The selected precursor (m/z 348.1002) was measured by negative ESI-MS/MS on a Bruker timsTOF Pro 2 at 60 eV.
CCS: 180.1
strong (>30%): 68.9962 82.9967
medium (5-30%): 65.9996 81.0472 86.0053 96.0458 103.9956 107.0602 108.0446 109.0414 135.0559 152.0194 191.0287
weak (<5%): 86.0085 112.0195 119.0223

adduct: [M-H]-
formula: C14H18F3N3O2S
groups: amide, tertiary amine, piperazine, thiophene, trifluoromethyl
smiles: CC(C(=O)NCC(F)(F)F)N1CCN(C(=O)c2ccsc2)CC1
